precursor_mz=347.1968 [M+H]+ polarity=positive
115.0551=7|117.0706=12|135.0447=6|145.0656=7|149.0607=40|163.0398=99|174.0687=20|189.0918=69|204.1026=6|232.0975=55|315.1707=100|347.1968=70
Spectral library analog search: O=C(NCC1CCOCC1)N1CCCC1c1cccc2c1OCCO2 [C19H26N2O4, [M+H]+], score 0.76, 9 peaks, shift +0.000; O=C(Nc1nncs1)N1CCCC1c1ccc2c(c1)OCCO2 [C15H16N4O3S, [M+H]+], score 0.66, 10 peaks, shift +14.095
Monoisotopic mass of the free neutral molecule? 346.1893
From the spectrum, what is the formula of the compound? C19H26N2O4
Interpreted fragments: 315.1707 C18H23N2O3+; 232.0975 C13H14NO3+; 189.0918 C12H13O2+; 174.0687 C11H10O2+; 149.0607 C9H9O2+; 145.0656 C10H9O+; 117.0706 C9H9+; 115.0551 C9H7+
Please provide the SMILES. COC1(CNC(=O)N2CCCC2c2cccc3c2OCCO3)CCC1
MS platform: Bruker timsTOF Pro 2
Energy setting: 20/40/60 eV combined
CCS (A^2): 179.2
